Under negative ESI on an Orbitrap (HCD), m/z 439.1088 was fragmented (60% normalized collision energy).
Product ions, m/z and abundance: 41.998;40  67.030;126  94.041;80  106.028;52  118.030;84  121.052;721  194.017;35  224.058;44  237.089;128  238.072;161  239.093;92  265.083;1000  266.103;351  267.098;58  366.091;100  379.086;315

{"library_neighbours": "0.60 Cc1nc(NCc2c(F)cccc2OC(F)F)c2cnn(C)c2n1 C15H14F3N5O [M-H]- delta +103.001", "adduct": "[M-H]-", "neutral_mass": "440.1164", "candidate_formulas": "C16H23F2N2O8P (+0.2 ppm), C21H18ClFN6O2 (-0.7 ppm), C20H26FN2O2PS2 (+0.8 ppm), C22H26Cl2O5 (+0.8 ppm); 148 CHNOPSFCl formulas within 5 ppm", "formula": "C21H18ClFN6O2", "fragments": "379.086 C19H13ClFN6-; 265.083 C13H9N6O-; 238.072 C12H8N5O-", "rdbe": "15", "name": "Ravoxertinib", "smiles": "Cn1nccc1Nc1nccc(-c2ccn(C(CO)c3ccc(Cl)c(F)c3)c(=O)c2)n1"}
